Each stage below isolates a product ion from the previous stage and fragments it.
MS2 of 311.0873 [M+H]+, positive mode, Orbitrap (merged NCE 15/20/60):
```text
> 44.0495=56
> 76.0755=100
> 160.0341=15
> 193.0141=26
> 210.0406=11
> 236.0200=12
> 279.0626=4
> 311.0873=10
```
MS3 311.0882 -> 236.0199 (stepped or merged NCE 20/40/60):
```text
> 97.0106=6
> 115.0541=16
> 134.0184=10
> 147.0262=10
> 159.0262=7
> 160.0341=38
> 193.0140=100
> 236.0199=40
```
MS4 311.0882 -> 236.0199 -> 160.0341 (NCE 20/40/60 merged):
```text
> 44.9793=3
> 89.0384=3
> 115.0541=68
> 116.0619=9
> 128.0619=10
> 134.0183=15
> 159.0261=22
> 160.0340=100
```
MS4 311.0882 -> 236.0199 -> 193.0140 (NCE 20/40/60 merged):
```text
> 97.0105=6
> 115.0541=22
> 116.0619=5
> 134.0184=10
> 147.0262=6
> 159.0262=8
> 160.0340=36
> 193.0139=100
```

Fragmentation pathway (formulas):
C14H19N2O2S2+ -(C3H9NO)-> C11H10NOS2+ -(CHNO)-> C10H9S2+
Assigned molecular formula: C14H18N2O2S2. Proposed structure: COCCNC(=O)NCCc1ccc(-c2cccs2)s1.
